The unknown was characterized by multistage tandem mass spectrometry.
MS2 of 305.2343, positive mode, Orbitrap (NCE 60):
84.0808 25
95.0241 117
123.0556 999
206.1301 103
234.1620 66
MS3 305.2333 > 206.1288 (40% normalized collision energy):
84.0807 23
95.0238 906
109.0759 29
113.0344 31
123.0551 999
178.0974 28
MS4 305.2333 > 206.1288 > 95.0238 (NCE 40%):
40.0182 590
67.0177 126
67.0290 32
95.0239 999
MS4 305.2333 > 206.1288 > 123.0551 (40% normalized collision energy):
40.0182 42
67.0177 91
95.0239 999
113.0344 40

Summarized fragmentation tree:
C17H29N4O+ -(C6H13N)-> C11H16N3O+ -(C7H13N)-> C4H3N2O+
C17H29N4O+ -(C6H13N)-> C11H16N3O+ -(C5H9N)-> C6H7N2O+
adduct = [M+H]+
formula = C17H28N4O
smiles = CCn1nccc1C(=O)N1CCCCC1CCN1CCCC1
name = 1-(1-ETHYL-1H-PYRAZOLE-5-CARBONYL)-2-[2-(PYRROLIDIN-1-YL)ETHYL]PIPERIDINE
